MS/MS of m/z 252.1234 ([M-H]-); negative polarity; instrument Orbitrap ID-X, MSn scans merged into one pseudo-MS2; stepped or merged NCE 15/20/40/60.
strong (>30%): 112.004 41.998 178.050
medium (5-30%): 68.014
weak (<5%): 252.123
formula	C13H19NO4
smiles	CC(C)(C)OC(=O)NC1C2C=CC(C2)C1C(=O)O
